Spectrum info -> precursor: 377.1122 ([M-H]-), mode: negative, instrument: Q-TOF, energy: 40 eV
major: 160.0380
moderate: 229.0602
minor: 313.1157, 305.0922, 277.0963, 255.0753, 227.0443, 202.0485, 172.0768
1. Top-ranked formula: C19H17F3N2O3
2. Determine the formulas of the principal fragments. 229.0602 C10H8F3N2O-; 227.0443 C10H6F3N2O-; 160.0380 C7H5F3N-
3. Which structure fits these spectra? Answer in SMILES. Cc1nc(C(F)(F)F)ccc1C(=O)N1C(C(=O)O)CCC1c1ccccc1
4. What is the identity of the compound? (5S)-1-[2-methyl-6-(trifluoromethyl)pyridine-3-carbonyl]-5-phenylpyrrolidine-2-carboxylic acid
